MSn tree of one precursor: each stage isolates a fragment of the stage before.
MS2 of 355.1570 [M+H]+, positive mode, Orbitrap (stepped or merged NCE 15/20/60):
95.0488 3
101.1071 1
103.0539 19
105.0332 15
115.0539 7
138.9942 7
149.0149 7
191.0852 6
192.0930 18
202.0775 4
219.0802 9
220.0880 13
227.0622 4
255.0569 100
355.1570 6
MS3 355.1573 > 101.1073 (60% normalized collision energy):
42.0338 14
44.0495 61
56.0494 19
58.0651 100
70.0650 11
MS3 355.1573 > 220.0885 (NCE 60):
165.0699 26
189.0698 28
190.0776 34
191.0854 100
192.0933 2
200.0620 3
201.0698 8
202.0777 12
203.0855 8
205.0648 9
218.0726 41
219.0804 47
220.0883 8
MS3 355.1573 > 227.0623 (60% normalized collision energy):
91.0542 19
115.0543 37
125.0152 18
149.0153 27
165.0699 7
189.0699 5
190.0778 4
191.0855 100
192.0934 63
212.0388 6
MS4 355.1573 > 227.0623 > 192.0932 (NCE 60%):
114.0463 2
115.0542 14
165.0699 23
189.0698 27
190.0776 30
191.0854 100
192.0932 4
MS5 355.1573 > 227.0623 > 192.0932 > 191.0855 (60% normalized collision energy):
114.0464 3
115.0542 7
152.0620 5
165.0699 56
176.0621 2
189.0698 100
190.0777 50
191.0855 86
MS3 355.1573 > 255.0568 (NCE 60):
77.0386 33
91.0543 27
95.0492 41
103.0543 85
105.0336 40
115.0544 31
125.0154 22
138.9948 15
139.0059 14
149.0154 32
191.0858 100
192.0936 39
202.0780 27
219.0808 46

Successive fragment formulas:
C21H24ClN2O+ -(C16H11ClO)-> C5H13N2+
C21H24ClN2O+ -(C8H9NO)-> C13H15ClN+
C21H24ClN2O+ -(C6H12N2O)-> C15H12Cl+ -(Cl)-> C15H12+ -(H)-> C15H11+
C21H24ClN2O+ -(C5H12N2)-> C16H12ClO+
1. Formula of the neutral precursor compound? C21H23ClN2O
2. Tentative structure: CN1CCN(C2=C(c3ccccc3)CCOc3cc(Cl)ccc32)CC1
